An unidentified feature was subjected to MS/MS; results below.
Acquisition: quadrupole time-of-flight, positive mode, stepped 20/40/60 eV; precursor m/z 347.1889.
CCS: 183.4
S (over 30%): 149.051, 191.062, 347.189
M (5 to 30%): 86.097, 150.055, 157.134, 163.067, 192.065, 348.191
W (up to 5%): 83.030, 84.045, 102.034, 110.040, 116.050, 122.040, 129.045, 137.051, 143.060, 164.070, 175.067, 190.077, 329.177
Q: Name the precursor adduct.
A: [M+H]+
Q: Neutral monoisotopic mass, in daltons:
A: 346.1805
Q: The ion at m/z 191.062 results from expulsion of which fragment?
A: C8H16N2O
Q: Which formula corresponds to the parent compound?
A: C18H23FN4O2
Q: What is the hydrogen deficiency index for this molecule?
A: 9
Q: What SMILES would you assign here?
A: CC(C)(C)C1CC(NC(=O)CCc2nc3c(F)cccc3[nH]2)C(=O)N1
